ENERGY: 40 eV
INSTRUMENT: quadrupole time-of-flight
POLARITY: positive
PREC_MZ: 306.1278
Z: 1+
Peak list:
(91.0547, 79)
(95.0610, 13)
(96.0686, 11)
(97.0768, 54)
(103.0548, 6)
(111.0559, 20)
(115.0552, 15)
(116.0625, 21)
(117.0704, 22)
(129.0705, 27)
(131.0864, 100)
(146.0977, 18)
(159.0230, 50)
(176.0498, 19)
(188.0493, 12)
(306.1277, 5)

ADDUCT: [M+H]+
FORMULA: C15H19N3O2S
SMILES: Cc1cnn(C)c1S(=O)(=O)N1CCCC1c1ccccc1
